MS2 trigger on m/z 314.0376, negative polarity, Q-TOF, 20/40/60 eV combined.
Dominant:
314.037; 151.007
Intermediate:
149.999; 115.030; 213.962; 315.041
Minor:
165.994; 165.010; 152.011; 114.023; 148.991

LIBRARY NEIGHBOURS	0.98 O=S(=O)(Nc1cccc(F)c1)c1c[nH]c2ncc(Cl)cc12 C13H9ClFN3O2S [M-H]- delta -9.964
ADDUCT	[M-H]-
CANDIDATE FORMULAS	C12H14ClN3O3S (+1.4 ppm), C8H15FN3O5PS (-1.7 ppm), C14H12ClF2NO3 (-7.9 ppm), C8H10ClN9OS (+9.9 ppm); 68 CHNOPSFCl formulas within 10 ppm
FORMULA	C12H14ClN3O3S
RDBE	7
SMILES	C=CC(COC)NS(=O)(=O)c1c[nH]c2ncc(Cl)cc12
NAME	5-chloro-N-(1-methoxybut-3-en-2-yl)-1H-pyrrolo[2,3-b]pyridine-3-sulfonamide
